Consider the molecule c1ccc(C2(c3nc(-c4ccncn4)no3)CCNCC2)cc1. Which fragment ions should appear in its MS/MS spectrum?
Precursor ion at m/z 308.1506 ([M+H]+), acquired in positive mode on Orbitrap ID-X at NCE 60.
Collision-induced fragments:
42.034	100
56.049	70
91.054	48
105.070	11
115.054	22
131.085	18
143.073	12
158.096	45
